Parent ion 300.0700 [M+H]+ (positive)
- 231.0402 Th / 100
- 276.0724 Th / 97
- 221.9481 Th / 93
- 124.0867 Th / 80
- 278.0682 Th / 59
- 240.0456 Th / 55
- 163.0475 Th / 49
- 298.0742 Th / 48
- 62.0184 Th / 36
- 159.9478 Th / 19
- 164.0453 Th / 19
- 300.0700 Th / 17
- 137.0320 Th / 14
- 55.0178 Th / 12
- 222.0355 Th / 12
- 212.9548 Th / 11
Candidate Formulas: C11H16F3NOS2 (+0.6 ppm), C11H8F3N5O2 (-1.0 ppm), C14H7F2N5O (+2.9 ppm), C14H15F2NS2 (+4.4 ppm); 24 CHNOPSFCl formulas within 5 ppm
Formula: C11H8F3N5O2
Groups: pyrazole, trifluoromethyl
Smiles: CC(c1nc(-c2ccon2)no1)n1ccc(C(F)(F)F)n1
Instrument: Orbitrap ID-X
Collision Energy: NCE 20
